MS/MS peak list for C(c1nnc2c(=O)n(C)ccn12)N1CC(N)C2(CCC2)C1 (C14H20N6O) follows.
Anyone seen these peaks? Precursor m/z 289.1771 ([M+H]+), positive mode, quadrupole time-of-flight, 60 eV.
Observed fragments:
strong (>30%): 139.124 [C8H15N2+] 122.097 [C8H12N+] 110.097 [C7H12N+] 96.082 [C6H10N+] 95.086 [C7H11+] 94.066 [C6H8N+] 93.071 [C7H9+] 91.055 [C7H7+] 81.071 [C6H9+] 79.056 [C6H7+] 77.040 [C6H5+]
medium (5-30%): 81.059 [C5H7N+]
